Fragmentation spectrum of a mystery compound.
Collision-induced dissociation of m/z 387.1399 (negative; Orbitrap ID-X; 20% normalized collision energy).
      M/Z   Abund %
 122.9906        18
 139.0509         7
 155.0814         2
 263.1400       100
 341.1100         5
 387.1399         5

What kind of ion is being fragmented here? [M-H]-
What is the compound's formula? C20H24N2O4S
What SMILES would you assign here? COc1ccc(C(O)CNC(=O)C2CCCN2C(=O)Cc2cccs2)cc1
